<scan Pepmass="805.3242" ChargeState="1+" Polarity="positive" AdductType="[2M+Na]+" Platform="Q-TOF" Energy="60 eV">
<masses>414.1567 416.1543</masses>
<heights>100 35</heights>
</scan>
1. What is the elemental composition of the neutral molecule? C20H26ClN3O3
